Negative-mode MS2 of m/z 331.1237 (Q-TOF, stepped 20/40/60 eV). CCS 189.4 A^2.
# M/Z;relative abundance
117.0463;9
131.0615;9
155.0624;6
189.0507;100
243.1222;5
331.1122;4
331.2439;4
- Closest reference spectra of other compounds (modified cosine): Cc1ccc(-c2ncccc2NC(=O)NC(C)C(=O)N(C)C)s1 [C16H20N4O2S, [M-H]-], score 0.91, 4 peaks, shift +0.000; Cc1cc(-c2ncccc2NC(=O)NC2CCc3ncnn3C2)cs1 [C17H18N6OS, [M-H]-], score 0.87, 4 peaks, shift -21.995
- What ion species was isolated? [M-H]-
- Which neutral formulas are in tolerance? C16H20N4O2S (+0.8 ppm), C15H22ClFN2O3 (+2.0 ppm), C11H15F3N8O (-3.4 ppm), C18H18F2N2O2 (-8.0 ppm); 62 CHNOPSFCl formulas within 10 ppm
- Composition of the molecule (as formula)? C16H20N4O2S
- Formula, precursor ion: C16H19N4O2S-
- In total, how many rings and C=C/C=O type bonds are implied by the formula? 9
- What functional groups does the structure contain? amide, urea, pyridine, thiophene
- Structure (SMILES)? Cc1cc(-c2ncccc2NC(=O)NC(C)C(=O)N(C)C)cs1
